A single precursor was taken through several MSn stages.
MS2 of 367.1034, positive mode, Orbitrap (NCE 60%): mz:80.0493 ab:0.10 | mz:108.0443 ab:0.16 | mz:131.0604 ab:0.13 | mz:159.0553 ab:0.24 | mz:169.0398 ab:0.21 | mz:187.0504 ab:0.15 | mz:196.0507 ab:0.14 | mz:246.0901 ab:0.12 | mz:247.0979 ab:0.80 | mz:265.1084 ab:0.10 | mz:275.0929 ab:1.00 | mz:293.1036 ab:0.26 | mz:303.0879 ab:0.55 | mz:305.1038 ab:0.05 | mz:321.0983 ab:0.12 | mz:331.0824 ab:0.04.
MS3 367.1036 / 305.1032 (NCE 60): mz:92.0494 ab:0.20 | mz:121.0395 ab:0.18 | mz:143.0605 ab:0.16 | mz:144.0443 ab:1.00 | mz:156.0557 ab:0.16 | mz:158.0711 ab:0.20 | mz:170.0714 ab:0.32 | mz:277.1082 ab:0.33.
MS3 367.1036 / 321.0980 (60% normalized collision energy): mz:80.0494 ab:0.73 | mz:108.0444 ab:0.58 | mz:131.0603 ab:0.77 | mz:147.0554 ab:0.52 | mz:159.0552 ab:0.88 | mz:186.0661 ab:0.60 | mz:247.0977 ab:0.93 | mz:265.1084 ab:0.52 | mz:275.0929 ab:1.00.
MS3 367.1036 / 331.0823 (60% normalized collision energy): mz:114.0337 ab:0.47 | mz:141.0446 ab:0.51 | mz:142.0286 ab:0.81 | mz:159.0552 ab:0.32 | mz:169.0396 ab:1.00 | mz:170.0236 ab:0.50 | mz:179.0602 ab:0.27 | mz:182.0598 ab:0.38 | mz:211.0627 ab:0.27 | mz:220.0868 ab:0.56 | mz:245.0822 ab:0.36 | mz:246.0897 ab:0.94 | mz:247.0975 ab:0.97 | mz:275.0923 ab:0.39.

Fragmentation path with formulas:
C18H15N4O5+, minus CH2O3 gives C17H13N4O2+
C18H15N4O5+, minus CH2O2 gives C17H13N4O3+
C18H15N4O5+, minus H4O2 gives C18H11N4O3+
What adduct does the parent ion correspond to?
[M+H]+
Formula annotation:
C18H14N4O5
Canonical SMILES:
n1c(Nc2ccc(O)c(C(=O)O)c2)ccnc1Nc1cccc(C(=O)O)c1
